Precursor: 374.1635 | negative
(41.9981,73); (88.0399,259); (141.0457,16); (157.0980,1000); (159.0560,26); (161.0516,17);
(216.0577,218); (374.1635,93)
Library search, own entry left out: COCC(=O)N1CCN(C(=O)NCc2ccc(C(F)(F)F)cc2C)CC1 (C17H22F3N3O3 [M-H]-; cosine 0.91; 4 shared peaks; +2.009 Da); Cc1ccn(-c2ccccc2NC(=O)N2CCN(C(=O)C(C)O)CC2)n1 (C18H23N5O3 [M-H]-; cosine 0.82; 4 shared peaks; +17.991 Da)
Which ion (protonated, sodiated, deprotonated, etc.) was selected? [M-H]-
What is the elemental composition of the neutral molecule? C18H22FN5O3
Predicted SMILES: COCC(=O)N1CCN(C(=O)NCc2ccc(-n3ccnc3)c(F)c2)CC1
Molecule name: N-{[3-fluoro-4-(1H-imidazol-1-yl)phenyl]methyl}-4-(2-methoxyacetyl)piperazine-1-carboxamide
Instrument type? Orbitrap ID-X
Energy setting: stepped or merged NCE 20/30/60
